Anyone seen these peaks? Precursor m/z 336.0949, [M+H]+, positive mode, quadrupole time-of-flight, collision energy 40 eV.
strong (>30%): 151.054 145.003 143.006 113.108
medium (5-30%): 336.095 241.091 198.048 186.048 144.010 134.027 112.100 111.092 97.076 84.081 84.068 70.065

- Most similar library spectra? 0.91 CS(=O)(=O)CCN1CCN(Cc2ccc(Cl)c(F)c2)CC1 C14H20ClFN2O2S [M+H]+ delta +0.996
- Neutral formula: C13H19ClFN3O2S
- Identify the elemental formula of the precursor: C13H20ClFN3O2S+
- MS2 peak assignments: 241.091 C12H15ClFN2+, 143.006 C7H5ClF+, 113.108 C6H13N2+, 112.100 C6H12N2+, 84.068 C4H8N2+
- Functional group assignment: tertiary amine, sulfonamide, benzene ring, piperazine, aryl fluoride, aryl chloride
- Molecular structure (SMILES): NS(=O)(=O)CCN1CCN(Cc2cc(F)ccc2Cl)CC1
